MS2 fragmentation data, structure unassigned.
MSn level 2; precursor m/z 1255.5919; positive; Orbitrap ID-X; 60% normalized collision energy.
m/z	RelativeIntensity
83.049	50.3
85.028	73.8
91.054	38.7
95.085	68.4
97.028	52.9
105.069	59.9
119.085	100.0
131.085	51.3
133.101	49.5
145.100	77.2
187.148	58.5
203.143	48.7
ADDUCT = [M+H]+
FORMULA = C58H94O29
SMILES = CC1OC(OC2C(OC(=O)C34CCC(C)(C)CC3C3=CCC5C6(C)CC(O)C(OC7OC(COC8OC(CO)C(O)C(O)C8O)C(O)C(O)C7O)C(CO)(CO)C6CCC5(C)C3(C)CC4O)OCC(O)C2O)C(O)C(O)C1OC1OCC(O)C(O)C1O
NAME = Deapi-platycodin D3
MAIN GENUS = Platycodon
